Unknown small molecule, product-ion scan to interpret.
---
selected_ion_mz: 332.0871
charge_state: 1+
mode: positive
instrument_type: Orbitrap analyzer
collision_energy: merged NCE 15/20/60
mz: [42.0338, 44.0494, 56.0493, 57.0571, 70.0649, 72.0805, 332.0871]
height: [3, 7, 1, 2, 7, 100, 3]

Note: [M+H]+ assumed; M = 332.0871 - 1.0073 = 331.0798 Da.
Within 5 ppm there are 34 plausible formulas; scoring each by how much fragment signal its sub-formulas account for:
C18H18ClNOS +0.2 ppm, 100%
C24H10FN +0.3 ppm, 100%
C16H11F6N +0.8 ppm, 100%
The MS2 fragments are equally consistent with C18H18ClNOS and with C24H10FN; C18H18ClNOS is the formula (+0.2 ppm, RDBE 10).
Proposed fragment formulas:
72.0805 C4H10N+, loss of C14H9ClOS
70.0649 C4H8N+, loss of C14H11ClOS
44.0494 C2H6N+, loss of C16H13ClOS
42.0338 C2H4N+, loss of C16H15ClOS
So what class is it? Organoheterocyclic compounds > Benzothiepins > Dibenzothiepins
The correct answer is zotepine, C18H18ClNOS, SMILES CN(C)CCOC1=Cc2ccccc2Sc2ccc(Cl)cc21.
